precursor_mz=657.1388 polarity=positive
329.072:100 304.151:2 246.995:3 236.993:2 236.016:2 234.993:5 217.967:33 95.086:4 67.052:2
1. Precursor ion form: [2M+H]+
2. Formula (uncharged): C14H17ClN2O3S
3. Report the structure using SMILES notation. NS(=O)(=O)c1ccc(C(=O)N2CC3CCCCC32)c(Cl)c1
4. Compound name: 4-[(1R,6R)-7-azabicyclo[4.2.0]octane-7-carbonyl]-3-chlorobenzene-1-sulfonamide
5. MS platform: Bruker timsTOF Pro 2
6. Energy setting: stepped 20/40/60 eV
7. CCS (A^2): 244.7
